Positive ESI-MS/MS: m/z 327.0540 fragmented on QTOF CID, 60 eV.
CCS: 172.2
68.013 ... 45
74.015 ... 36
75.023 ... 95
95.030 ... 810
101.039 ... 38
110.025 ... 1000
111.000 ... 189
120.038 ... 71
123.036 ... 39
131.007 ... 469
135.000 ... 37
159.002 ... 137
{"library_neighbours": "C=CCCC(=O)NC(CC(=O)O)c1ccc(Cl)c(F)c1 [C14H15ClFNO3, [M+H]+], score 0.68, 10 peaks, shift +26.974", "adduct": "[M+H]+", "formula": "C14H12ClFN2O4", "fragments": "131.007 C6H5ClF+, 95.030 C6H4F+, 75.023 C6H3+", "rdbe": "9", "smiles": "Cc1ocnc1C(=O)NC(CC(=O)O)c1ccc(Cl)c(F)c1"}
